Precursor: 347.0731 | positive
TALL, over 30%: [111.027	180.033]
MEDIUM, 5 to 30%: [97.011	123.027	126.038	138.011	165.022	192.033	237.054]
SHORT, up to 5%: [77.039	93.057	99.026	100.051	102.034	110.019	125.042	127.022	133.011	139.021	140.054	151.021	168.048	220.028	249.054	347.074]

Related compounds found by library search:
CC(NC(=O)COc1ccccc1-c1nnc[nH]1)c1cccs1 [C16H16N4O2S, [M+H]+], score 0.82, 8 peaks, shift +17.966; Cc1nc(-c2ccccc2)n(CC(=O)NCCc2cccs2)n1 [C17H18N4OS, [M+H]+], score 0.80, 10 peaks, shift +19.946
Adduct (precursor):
[M+H]+
Chemical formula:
C16H15ClN4OS
Q: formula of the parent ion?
C16H16ClN4OS+
Identify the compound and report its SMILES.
O=C(Cn1ncnc1-c1ccccc1Cl)NCCc1cccs1
Which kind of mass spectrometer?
Bruker timsTOF Pro 2
CE:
40 eV
CCS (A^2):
182.6
